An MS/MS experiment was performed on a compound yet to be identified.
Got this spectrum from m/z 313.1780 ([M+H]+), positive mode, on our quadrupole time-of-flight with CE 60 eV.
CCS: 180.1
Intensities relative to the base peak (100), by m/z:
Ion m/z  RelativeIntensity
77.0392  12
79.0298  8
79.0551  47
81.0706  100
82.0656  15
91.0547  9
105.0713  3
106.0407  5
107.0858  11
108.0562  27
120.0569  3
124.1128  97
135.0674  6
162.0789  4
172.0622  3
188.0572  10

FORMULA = C16H20N6O
GROUPS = amide; secondary amine; pyrrolidine; pyrazole; pyrimidine
SMILES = O=C(Nc1cnn(-c2ncccn2)c1)C1CC2CCCCC2N1
